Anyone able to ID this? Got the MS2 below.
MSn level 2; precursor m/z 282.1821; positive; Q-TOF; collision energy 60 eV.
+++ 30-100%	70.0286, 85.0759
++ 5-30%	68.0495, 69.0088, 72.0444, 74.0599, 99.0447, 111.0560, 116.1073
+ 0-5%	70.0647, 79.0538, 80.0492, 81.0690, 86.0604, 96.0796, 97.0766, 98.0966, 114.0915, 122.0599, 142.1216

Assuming [M+H]+, what neutral mass results? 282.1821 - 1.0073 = 281.1748 Da.
Within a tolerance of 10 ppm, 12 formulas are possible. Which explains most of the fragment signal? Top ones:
C14H23N3O3 +3.1 ppm, 100%
C8H24N7O2P +6.8 ppm, 88%
C9H21F2N7O -9.7 ppm, 86%
Preferred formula C14H23N3O3 -- +3.1 ppm, RDBE 5, strongest fragment support.
Product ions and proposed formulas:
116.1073 C6H14NO+, loss of C8H10N2O2
111.0560 C5H7N2O+, loss of C9H17NO2
99.0447 C5H7O2+, loss of C9H17N3O
85.0759 C4H9N2+, loss of C10H15NO3
74.0599 C3H8NO+, loss of C11H16N2O2
72.0444 C3H6NO+, loss of C11H18N2O2
70.0286 C3H4NO+, loss of C11H20N2O2
69.0088 C2HN2O+, loss of C12H23NO2
68.0495 C4H6N+, loss of C10H18N2O3
These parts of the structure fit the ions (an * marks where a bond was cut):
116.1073 *N1CCOC(CC)C1
111.0560 *c1nc(CCC)no1
69.0088 *c1noc(*)n1
Hence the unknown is O=C(CCc1nc(CCC)no1)N1CCOC(CC)C1, corresponding to C14H23N3O3.
